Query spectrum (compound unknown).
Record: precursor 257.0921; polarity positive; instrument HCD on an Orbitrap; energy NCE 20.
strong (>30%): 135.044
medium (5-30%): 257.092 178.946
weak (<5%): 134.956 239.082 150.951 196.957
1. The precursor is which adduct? [M+H]+
2. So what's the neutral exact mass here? 256.0848
3. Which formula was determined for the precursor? C14H13N2O3+
4. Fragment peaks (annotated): 135.044 C8H7O2+
5. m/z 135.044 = C8H7O2+
6. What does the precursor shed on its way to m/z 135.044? C6H6N2O
7. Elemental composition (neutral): C14H12N2O3
8. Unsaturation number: 10
9. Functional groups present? carboxylic acid; amide; benzene ring; pyridine
10. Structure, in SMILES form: O=C(O)c1cccc(CNC(=O)c2ccccn2)c1
11. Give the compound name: 3-{[(pyridin-2-yl)formamido]methyl}benzoic acid
